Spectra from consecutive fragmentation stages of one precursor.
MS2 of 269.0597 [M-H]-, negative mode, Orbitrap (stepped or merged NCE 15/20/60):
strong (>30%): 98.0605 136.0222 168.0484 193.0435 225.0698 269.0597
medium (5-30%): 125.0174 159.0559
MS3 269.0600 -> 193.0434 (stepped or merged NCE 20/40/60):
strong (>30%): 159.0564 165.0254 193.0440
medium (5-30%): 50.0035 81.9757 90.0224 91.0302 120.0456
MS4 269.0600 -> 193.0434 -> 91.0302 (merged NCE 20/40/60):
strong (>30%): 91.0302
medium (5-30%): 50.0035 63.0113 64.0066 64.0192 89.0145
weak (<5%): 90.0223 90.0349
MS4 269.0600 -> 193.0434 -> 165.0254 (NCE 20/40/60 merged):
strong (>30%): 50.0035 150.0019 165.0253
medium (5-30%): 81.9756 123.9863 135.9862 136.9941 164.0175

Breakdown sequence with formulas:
C11H13N2O4S- -(C2H4O3)-> C9H9N2OS- -(CH2N)-> C8H7NOS-
FORMULA: C11H14N2O4S
SMILES: COc1nscc1CN(C)C(=O)C1(C(=O)O)CC1
